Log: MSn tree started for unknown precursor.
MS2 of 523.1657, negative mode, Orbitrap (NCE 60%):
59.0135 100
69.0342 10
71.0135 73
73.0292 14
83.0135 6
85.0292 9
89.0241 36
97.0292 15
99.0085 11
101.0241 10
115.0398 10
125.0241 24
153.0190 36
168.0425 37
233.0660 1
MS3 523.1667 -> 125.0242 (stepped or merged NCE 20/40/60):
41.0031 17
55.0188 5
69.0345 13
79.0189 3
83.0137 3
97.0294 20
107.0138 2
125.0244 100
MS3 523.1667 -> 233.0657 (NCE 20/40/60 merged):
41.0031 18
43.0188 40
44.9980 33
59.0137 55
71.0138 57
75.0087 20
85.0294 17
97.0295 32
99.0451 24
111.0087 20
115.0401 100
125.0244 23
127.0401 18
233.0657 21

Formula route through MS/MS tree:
C21H31O15- -(C15H26O12)-> C6H5O3-
C21H31O15- -(C12H18O8)-> C9H13O7-
adduct: [M+HCOO]-
formula: C20H30O13
class: Organooxygen compounds / Carbohydrates and carbohydrate conjugates
smiles: COc1cc(OC2OC(COC3OCC(O)(CO)C3O)C(O)C(O)C2O)cc(OC)c1OC
name: Kelampayoside A
